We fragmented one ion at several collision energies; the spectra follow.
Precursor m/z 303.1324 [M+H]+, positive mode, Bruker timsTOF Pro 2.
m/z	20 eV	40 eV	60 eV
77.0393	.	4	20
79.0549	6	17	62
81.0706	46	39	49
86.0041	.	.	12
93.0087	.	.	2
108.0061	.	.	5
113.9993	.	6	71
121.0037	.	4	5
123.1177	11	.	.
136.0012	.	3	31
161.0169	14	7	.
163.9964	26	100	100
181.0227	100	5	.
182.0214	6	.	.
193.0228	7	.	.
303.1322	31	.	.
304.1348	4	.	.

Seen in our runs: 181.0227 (C5H4F3N2O2+) tops the low-energy scan, 163.9964 (C5HF3NO2+) tops the high-energy scan.
1. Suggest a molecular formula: C14H17F3N2O2
2. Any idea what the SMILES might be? C(=O)(NCC1(C2CCC2)CCC1)c1ncoc1C(F)(F)F
